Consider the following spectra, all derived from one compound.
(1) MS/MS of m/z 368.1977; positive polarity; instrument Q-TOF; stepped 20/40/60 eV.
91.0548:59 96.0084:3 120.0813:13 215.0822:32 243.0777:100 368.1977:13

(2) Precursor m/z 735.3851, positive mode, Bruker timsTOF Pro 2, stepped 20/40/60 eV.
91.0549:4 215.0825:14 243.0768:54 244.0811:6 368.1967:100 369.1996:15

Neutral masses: 367.1904 from 368.1977 as [M+H]+; 367.1889 from 735.3851 as [2M+H]+.
formula	C21H25N3O3
fragments	from the [2M+H]+ precursor, 368.1967 C21H26N3O3+, 243.0768 C13H11N2O3+, 215.0825 C12H11N2O2+, 91.0549 C7H7+
smiles	CC1(C)CN(C(=O)Cn2c(=O)ccn(Cc3ccccc3)c2=O)C1C1CC1
